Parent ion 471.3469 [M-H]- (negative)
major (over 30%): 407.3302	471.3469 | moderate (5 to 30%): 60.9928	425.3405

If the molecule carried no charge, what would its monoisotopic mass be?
472.3553
What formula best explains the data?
C30H48O4
Natural-product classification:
Terpenoids / Triterpenoids
Inferred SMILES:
CC1(C)CCC2(C(=O)O)C(O)CC3(C)C(=CCC4C5(C)CCC(O)C(C)(C)C5CCC43C)C2C1
Name:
Echinocystic acid
What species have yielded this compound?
Eclipta prostrata, Eclipta alba, among others
Instrument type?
Orbitrap ID-X
CE:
NCE 45
